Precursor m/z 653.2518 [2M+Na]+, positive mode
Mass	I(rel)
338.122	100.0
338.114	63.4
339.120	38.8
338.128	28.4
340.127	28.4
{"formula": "C15H22FNO3S", "instrument": "Bruker timsTOF Pro 2", "collision_energy": "40 eV", "ccs": "242.4"}
